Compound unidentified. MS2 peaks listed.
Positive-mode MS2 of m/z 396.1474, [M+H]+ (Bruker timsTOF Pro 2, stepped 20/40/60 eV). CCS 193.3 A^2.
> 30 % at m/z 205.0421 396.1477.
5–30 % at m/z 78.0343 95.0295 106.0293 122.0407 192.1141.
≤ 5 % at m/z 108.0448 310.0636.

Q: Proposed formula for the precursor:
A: C20H19FN5O3+
Q: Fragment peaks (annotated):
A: 205.0421 C10H6FN2O2+; 95.0295 C6H4F+; 78.0343 C5H4N+
Q: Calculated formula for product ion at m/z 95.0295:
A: C6H4F+
Q: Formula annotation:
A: C20H18FN5O3
Q: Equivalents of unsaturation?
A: 14
Q: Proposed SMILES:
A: O=C(c1cccnc1)N1CCN(C(=O)c2nn(-c3ccc(F)cc3)cc2O)CC1
